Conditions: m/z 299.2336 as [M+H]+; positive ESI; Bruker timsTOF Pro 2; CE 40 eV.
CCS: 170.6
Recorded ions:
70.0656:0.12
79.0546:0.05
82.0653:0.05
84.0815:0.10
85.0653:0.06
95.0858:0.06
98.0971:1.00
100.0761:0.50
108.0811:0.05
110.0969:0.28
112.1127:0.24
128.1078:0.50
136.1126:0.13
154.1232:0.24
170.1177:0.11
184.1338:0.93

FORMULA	C16H30N2O3
SMILES	CN1C2(CCC2)COCC1(CO)CNC1COC(C)(C)C1
